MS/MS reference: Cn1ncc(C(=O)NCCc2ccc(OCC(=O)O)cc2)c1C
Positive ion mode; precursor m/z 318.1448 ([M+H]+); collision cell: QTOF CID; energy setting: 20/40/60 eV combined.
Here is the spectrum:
{"mz_array": [77.0388, 91.0542, 93.0702, 96.0684, 97.0763, 103.0546, 105.0704, 120.0574, 121.0654, 123.0559, 133.0654, 140.0820, 179.0708, 318.1455], "intensity_array": [6, 4, 2, 7, 12, 9, 7, 5, 13, 100, 5, 2, 8, 34], "ion": ["C6H5+", "C7H7+", "C7H9+", "C5H8N2+", "C5H9N2+", "C8H7+", "C8H9+", "C6H6N3+", "C8H9O+", "C6H7N2O+", "C9H9O+", "C6H10N3O+", "C10H11O3+", "C16H20N3O4+"]}
Ion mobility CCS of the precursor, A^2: 168.0
